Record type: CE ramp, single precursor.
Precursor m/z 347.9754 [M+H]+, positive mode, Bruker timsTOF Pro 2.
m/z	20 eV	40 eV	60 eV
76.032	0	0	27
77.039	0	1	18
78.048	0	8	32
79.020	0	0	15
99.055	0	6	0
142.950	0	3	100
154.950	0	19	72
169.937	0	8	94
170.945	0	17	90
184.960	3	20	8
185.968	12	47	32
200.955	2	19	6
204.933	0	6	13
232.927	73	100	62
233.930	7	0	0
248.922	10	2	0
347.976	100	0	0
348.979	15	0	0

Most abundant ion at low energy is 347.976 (C9H11BrN5O3S+); at high energy it is 142.950 (C5H4Br+).
fragments	248.922 C7H6BrO3S+; 232.927 C7H6BrO2S+; 204.933 C6H6BrOS+; 184.960 C7H6BrO+; 170.945 C6H4BrO+; 154.950 C6H4Br+; 142.950 C5H4Br+; 78.048 C6H6+
formula	C9H10BrN5O3S
smiles	COc1ccc(S(=O)(=O)Nc2nnn(C)n2)cc1Br
